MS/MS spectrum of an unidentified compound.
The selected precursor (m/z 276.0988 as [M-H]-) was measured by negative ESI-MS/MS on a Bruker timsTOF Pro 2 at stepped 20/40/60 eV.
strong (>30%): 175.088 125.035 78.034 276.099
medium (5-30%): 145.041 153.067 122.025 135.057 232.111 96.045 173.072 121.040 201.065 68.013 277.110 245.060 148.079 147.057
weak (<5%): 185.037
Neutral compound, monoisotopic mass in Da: 277.1063. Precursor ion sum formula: C13H14N3O4-. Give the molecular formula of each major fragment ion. 175.088 C10H11N2O-, 153.067 C7H9N2O2-, 145.041 C8H5N2O-, 125.035 C5H5N2O2-, 78.034 C5H4N-. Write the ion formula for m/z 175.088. C10H11N2O-. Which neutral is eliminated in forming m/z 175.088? C3H3NO3. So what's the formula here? C13H15N3O4. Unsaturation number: 8. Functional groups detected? carboxylic acid, amide, pyridine, pyrrolidine. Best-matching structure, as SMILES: CNC(=O)C1CCCN1C(=O)c1ccc(C(=O)O)nc1.
